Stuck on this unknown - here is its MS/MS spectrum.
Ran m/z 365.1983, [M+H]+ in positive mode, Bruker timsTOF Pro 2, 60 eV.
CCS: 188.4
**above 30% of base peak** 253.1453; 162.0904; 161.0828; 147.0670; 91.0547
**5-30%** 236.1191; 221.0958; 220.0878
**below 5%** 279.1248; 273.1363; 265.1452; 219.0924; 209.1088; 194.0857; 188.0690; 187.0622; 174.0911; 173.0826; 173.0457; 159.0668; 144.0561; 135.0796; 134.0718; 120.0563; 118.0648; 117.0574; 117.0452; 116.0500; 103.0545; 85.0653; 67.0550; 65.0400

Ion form [M+H]+; neutral M computed as 365.1983 - 1.0073 = 364.1910.
46 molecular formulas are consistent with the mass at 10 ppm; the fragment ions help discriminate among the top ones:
C19H29N2O3P -1.5 ppm, 96%
C20H29ClN2O2 -2.0 ppm, 95%
C21H24N4O2 +3.0 ppm, 100%
C14H21FN10O +7.2 ppm, 97%
Top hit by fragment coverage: C21H24N4O2 [+3.0 ppm, RDBE 12]
Observed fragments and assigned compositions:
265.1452 C16H17N4+, loss of C5H8O2
253.1453 C15H17N4+, loss of C6H8O2
236.1191 C15H14N3+, loss of C6H11NO2
220.0878 C14H10N3+, loss of C7H15NO2
161.0828 C8H9N4+, loss of C13H16O2
144.0561 C8H6N3+, loss of C13H19NO2
91.0547 C7H7+, loss of C14H18N4O2; benzyl/tropylium
Fragment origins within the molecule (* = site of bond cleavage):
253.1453 *Nc1ncnc2c1c(C)c(C)n2Cc1ccccc1
236.1191 *c1ncnc2c1c(C)c(C)n2Cc1ccccc1
161.0828 *Nc1ncnc2c1c(C)c(C)n2*
144.0561 *c1ncnc2c1c(C)c(C)n2*
Final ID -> Cc1c(C)n(Cc2ccccc2)c2ncnc(NC(=O)C3CCCOC3)c12 | C21H24N4O2
